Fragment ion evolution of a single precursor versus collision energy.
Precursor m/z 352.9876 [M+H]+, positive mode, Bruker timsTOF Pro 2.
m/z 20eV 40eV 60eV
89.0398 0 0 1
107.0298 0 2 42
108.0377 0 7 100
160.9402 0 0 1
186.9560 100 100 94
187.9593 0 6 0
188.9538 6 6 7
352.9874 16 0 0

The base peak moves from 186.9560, C7H5BrF+, at the lowest energy to 108.0377, C7H5F+, at the highest.
- Proposed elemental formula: C13H10BrFN4S
- Write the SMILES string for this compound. Cn1ncc2c(SCc3ccc(F)c(Br)c3)ncnc21
- Name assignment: 4-{[(3-bromo-4-fluorophenyl)methyl]sulfanyl}-1-methyl-1H-pyrazolo[3,4-d]pyrimidine
